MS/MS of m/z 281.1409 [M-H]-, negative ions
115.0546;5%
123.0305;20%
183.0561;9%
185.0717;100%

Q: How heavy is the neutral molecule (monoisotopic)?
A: 282.1481
Q: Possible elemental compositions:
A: C16H18N4O (+0.4 ppm), C11H18F4N4 (+5.0 ppm), C9H15FN10 (+5.9 ppm), C9H23N4O4P (+8.8 ppm); 19 CHNOPSFCl formulas within 10 ppm
Q: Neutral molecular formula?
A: C16H18N4O
Q: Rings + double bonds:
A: 10
Q: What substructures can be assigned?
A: amide, benzene ring
Q: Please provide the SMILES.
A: Cc1nnc(NC(=O)c2ccc3c(c2)CCC3)n1C1CC1
Q: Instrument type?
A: Bruker timsTOF Pro 2
Q: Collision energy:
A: 60 eV
Q: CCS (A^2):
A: 175.6
